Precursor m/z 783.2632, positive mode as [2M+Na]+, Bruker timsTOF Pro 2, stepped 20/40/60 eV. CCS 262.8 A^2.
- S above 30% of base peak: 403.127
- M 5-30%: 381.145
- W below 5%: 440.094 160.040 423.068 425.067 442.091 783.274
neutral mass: 380.1372
formula: C21H20N2O5
fragments: 403.127 C21H20N2NaO5+
smiles: c12ccccc1C(=O)N(CC(=O)Nc1cccc(OCC3CCCO3)c1)C2=O
